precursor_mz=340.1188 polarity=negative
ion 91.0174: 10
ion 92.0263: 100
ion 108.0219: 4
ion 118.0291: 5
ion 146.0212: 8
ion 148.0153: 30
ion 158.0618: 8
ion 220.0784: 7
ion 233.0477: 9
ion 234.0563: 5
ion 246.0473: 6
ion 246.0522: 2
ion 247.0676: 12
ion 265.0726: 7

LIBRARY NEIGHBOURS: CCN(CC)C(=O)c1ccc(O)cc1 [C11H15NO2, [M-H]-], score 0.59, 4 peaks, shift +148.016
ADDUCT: [M-H]-
NEUTRAL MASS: 341.1263
FORMULA: C19H19NO5
SMILES: COc1ccc(OC)c(C(=O)N2CCc3c(cccc3C(=O)O)C2)c1
NAME: 2-(2,5-dimethoxybenzoyl)-1,2,3,4-tetrahydroisoquinoline-5-carboxylic acid
INSTRUMENT: Bruker timsTOF Pro 2
COLLISION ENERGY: 60 eV
CCS: 207.3
